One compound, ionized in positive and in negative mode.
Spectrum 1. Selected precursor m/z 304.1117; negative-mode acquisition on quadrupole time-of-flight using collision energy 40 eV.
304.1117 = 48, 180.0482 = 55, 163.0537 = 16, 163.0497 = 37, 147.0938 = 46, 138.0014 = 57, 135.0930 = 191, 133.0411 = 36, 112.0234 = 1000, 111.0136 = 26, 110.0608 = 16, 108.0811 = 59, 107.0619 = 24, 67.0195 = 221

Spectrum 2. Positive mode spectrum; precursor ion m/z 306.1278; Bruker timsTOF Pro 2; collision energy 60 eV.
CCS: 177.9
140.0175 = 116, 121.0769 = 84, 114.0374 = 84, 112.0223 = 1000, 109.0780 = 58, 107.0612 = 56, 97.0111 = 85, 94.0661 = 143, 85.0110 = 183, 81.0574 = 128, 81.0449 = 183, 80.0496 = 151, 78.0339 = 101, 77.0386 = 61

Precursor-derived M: 305.1190 from 304.1117 as [M-H]-; 305.1205 from 306.1278 as [M+H]+.
1. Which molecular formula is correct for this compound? C15H19N3O2S
2. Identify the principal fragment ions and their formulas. from the [M-H]- precursor, 180.0482 C9H10NOS-, 138.0014 C6H4NOS-, 135.0930 C8H11N2-, 112.0234 C5H6NS-, 67.0195 C4H3O-
3. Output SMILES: CCn1cc(C2OCCC2C(=O)Nc2cscc2C)cn1
